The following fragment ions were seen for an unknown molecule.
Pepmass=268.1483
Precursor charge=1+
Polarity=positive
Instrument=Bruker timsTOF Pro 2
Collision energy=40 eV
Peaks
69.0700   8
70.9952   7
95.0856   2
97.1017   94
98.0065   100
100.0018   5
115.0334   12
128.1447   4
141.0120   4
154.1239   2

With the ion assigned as [M+H]+, the free molecule has mass 268.1483 - 1.0073 = 267.1410.
Q: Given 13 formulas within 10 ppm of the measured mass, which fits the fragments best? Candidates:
C13H21N3OS +1.8 ppm, 98%
C10H22FN3O2S -2.4 ppm, 54%
C11H26NO2PS -4.4 ppm, 54%
C10H19F2N3O3 +5.9 ppm, 98%
Fragment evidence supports C13H21N3OS and C10H19F2N3O3 equally; accepted formula C13H21N3OS at +1.8 ppm with RDBE 5.
Peak-by-peak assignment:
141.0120 C5H5N2OS+, loss of C8H17N
115.0334 C4H7N2S+, loss of C9H15NO
98.0065 C4H4NS+, loss of C9H18N2O
97.1017 C7H13+, loss of C6H9N3OS
69.0700 C5H9+, loss of C8H13N3OS
Fragment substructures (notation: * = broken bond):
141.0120 *C(=O)NCc1cscn1
115.0334 *NCc1cscn1
98.0065 *Cc1cscn1
97.1017 *C1CCCCCC1
Conclusion: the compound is CN(C(=O)NCc1cscn1)C1CCCCCC1, formula C13H21N3OS.
